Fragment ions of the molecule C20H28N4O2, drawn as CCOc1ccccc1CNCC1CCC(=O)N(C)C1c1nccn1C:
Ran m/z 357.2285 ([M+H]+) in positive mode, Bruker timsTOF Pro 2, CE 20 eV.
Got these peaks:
   mass/charge              I     annotation
--------------------------------------------
        83.061             20        C4H7N2+
        91.054              3          C7H7+
       135.081             68        C9H11O+
       163.087            100      C9H11N2O+
       164.107             12      C10H14NO+
       194.129             24     C10H16N3O+
       217.134              4     C13H17N2O+
       326.187              5    C19H24N3O2+
       328.201              2    C19H26N3O2+
       357.229             78    C20H29N4O2+
CCS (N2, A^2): 187.3
